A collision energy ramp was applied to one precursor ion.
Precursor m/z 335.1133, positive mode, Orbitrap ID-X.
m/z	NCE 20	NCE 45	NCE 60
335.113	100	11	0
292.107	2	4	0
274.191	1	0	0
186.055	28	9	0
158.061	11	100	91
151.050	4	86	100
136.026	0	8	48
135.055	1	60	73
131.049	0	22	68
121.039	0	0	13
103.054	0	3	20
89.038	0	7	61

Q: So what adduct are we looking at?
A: [M+H]+
Q: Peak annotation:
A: 158.061 C10H8NO+
Q: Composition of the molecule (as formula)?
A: C18H14N4O3
Q: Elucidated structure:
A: COc1ccc(-c2noc(-c3cc4ccccc4c(=O)n3C)n2)cn1
